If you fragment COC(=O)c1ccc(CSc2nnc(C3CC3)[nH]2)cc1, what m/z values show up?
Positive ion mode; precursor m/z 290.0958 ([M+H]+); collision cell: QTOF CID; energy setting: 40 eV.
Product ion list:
m/z | 77.0388 | 90.0468 | 91.0545 | 118.0419 | 121.0655 | 141.0365 | 149.0067 | 149.0606
Int. | 3 | 3 | 5 | 5 | 100 | 3 | 3 | 42
annotation | C6H5+ | C7H6+ | C7H7+ | - | C8H9O+ | C7H9OS+ | C8H5OS+ | C9H9O2+
CCS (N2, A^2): 165.3
